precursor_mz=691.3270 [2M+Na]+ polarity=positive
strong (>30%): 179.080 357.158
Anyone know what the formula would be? C21H22N2O2. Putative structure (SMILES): CC(=O)NCC(=O)NCC1CC2c3ccccc3C1c1ccccc12. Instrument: Bruker timsTOF Pro 2. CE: 60 eV. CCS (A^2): 270.0.
